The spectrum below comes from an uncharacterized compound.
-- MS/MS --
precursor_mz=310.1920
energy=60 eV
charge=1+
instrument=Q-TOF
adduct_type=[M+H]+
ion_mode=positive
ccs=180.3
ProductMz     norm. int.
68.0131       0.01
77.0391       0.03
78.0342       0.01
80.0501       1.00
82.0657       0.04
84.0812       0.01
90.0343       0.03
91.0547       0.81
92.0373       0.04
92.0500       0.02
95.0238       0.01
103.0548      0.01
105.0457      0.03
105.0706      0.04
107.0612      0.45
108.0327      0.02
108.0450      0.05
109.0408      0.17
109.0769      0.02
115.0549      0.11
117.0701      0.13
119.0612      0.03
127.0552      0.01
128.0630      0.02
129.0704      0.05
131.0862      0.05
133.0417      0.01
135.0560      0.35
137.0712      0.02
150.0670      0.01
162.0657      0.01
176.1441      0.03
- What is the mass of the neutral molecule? 309.1841
- Annotated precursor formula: C19H24N3O+
- Assign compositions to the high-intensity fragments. 107.0612 C6H7N2+, 91.0547 C7H7+, 80.0501 C5H6N+
- Fragment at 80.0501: C5H6N+
- Neutral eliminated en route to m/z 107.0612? C13H17NO
- Diagnostic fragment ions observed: 91.0547 = benzyl/tropylium
- Which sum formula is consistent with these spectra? C19H23N3O
- Unsaturation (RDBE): 10
- What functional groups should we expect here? amide; benzene ring; piperidine; pyrazole
- Which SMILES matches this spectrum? O=C(c1c[nH]nc1C1CC1)N1CCC(Cc2ccccc2)CC1
- Identified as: 4-benzyl-1-(3-cyclopropyl-1H-pyrazole-4-carbonyl)piperidine
